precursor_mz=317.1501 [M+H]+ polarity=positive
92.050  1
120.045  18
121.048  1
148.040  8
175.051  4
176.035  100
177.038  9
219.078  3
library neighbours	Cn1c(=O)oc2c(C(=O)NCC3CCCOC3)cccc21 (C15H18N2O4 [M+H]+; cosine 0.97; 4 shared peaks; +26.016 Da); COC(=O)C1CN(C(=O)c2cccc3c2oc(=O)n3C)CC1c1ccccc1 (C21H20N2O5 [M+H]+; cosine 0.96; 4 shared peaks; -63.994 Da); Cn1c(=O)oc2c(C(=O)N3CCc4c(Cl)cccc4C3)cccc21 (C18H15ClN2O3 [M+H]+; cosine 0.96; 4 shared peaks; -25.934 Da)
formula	C17H20N2O4
fragments	176.035 C9H6NO3+; 148.040 C8H6NO2+; 120.045 C7H6NO+
groups	amide, benzene ring, morpholine
smiles	Cn1c(=O)oc2c(C(=O)N3CCOCC3CC3CC3)cccc21
name	7-[3-(cyclopropylmethyl)morpholine-4-carbonyl]-3-methyl-2,3-dihydro-1,3-benzoxazol-2-one
instrument	Bruker timsTOF Pro 2
collision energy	40 eV
ccs	171.8
